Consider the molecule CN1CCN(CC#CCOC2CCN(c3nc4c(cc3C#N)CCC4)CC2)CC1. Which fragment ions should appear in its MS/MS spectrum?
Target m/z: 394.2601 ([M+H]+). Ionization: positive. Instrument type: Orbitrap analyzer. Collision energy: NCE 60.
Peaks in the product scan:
#M/Z, norm. int.
56.0494, 5
58.0651, 22
70.0650, 56
97.0760, 6
98.0838, 5
99.0916, 4
108.0807, 6
113.1072, 21
172.0870, 100
198.1027, 27
209.1075, 9
226.1342, 28
